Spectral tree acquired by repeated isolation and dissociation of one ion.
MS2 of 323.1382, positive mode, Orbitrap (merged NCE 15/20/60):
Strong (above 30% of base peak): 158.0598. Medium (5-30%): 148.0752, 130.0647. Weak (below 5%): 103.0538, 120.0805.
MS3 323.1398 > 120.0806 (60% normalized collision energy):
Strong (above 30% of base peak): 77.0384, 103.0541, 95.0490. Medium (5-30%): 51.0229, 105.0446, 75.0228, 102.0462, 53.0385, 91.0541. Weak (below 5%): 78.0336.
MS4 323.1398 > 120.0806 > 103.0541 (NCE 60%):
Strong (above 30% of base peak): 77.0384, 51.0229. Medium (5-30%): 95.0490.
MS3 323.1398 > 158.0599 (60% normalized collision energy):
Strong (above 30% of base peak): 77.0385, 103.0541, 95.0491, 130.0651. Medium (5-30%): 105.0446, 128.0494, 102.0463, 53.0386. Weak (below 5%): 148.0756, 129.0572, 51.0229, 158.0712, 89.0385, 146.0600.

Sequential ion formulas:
C19H19N2O3+ -(C11H9NO3)-> C8H10N+ -(H3N)-> C8H7+
C19H19N2O3+ -(C9H11NO2)-> C10H8NO+
{"adduct": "[M+H]+", "formula": "C19H18N2O3", "smiles": "Cn1ccc2cc(C(=O)NC(Cc3ccccc3)C(=O)O)ccc21", "name": "EiM08-36796"}
